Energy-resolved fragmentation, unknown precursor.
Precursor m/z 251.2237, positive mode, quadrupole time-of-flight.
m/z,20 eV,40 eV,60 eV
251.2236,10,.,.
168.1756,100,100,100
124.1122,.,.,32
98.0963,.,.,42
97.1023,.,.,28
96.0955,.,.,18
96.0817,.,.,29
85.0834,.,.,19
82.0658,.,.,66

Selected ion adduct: [M+H]+
Formula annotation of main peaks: 168.1756 C11H22N+, 124.1122 C8H14N+, 98.0963 C6H12N+, 97.1023 C7H13+, 96.0817 C6H10N+, 82.0658 C5H8N+
Neutral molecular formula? C14H26N4
Translate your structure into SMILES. CCC1(CC)CCCN(Cc2ncnn2C)CC1
